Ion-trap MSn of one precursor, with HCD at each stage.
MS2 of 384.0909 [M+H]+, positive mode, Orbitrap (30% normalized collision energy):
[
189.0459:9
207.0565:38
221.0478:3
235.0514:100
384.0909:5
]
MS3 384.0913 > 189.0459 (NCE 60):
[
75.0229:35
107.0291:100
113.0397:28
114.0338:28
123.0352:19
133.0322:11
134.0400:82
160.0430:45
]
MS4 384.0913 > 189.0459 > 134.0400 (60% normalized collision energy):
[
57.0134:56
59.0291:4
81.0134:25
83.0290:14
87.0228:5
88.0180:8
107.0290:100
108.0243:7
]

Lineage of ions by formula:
C20H16ClFN3O2+ -(C10H10ClNO)-> C10H6FN2O+ -(C2HNO)-> C8H5FN+
{"formula": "C20H15ClFN3O2", "smiles": "O=C(c1nn(-c2ccc(F)cc2)ccc1=O)N1CCCc2cc(Cl)ccc21"}
